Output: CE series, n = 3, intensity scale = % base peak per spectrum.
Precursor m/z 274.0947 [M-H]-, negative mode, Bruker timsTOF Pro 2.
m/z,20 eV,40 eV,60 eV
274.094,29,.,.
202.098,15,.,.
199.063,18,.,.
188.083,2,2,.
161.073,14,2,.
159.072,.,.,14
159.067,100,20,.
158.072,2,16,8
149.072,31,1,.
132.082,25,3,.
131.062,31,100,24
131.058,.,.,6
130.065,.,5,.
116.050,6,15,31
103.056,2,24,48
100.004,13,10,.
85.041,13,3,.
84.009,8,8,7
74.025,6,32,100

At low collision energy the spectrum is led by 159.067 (C8H7N4-); at high energy, 74.025 (C2H4NO2-) takes over.
formula	C12H13N5O3
smiles	n1nn(CC(=O)NCC(=O)O)nc1-c1ccc(C)cc1
